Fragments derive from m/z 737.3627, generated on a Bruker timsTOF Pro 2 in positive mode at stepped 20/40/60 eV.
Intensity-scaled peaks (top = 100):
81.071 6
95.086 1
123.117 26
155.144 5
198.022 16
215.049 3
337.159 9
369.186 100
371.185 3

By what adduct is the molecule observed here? [2M+H]+
Assigned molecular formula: C18H28N2O4S
Precursor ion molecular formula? C36H57N4O8S2+
MS2 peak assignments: 198.022 C8H8NO3S+; 155.144 C10H19O+; 123.117 C9H15+; 81.071 C6H9+
What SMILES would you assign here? CCC1(CC)C(NC(=O)c2cc(C)ccc2S(N)(=O)=O)C(C)C1OC
